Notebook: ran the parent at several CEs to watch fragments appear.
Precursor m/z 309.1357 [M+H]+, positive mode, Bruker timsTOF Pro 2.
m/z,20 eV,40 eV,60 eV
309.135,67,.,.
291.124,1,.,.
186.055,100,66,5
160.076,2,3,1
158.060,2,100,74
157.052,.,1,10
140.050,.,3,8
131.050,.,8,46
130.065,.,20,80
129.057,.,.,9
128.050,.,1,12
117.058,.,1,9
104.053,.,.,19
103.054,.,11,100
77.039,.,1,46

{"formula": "C17H16N4O2", "smiles": "c1cc(C(=O)NCc2ccnc(C)n2)c(C)nc1-c1ccco1"}
